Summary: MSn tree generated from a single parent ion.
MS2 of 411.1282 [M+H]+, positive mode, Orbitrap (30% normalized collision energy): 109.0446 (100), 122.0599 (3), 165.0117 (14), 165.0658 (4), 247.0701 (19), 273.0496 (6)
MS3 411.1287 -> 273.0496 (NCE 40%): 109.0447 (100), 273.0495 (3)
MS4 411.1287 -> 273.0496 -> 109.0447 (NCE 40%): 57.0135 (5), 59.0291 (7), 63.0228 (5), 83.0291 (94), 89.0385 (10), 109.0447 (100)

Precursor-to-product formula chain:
C21H20FN4O2S+ -(C7H10N2O)-> C14H10FN2OS+ -(C7H4N2OS)-> C7H6F+
1. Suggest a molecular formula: C21H19FN4O2S
2. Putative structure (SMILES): Fc1ccc(Cn2nc(C)c3cc(C(=O)NCCc4ccc(=O)[nH]c4)sc32)cc1
